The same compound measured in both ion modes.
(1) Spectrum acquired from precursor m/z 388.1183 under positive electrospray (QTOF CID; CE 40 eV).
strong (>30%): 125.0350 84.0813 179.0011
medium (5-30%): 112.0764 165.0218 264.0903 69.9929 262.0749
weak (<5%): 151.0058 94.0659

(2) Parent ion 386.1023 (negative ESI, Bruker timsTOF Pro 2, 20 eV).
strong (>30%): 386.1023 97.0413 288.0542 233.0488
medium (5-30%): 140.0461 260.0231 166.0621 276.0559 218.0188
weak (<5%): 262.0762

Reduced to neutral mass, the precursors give 387.1110 from 388.1183 as [M+H]+, 387.1096 from 386.1023 as [M-H]-.
Q: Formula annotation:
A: C18H18ClN5O3
Q: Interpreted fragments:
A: from the [M+H]+ precursor, 179.0011 C8H4ClN2O+, 165.0218 C8H6ClN2+, 125.0350 C5H5N2O2+, 112.0764 C6H10NO+, 84.0813 C5H10N+
Q: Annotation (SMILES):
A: Cc1cc(NC(=O)N2CCCC(c3nc(-c4ccc(Cl)cc4)no3)C2)no1
